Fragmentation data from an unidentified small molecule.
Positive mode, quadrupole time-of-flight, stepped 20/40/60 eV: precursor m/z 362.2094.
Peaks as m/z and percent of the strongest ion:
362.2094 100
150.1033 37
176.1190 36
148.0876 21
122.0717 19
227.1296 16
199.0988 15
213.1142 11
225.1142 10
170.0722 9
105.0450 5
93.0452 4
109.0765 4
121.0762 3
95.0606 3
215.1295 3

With [M+H]+ as the ion type, we get M = 362.2094 - 1.0073 = 361.2021.
Accurate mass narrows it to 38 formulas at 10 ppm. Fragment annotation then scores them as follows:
C17H24FN7O -1.4 ppm, 100%
C20H23N7 +1.7 ppm, 100%
C19H28ClN5 -3.3 ppm, 95%
C19H27N3O4 +5.4 ppm, 100%
C17H27N7S -7.6 ppm, 100%
Tied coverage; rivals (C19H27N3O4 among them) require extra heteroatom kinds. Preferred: C20H23N7, +1.7 ppm, RDBE 13.
Fragment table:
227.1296 C13H15N4+, loss of C7H9N3
213.1142 C12H13N4+, loss of C8H11N3
199.0988 C11H11N4+, loss of C9H13N3
176.1190 C10H14N3+, loss of C10H10N4
150.1033 C8H12N3+, loss of C12H12N4
148.0876 C8H10N3+, loss of C12H14N4
122.0717 C6H8N3+, loss of C14H16N4
Structural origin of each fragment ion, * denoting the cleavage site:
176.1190 *CCCN(CC*)c1ccc(C)nn1
Compound: Cc1ccc(N2CCCN(c3cc(C)nc(-c4ccccn4)n3)CC2)nn1; Formula: C20H23N7
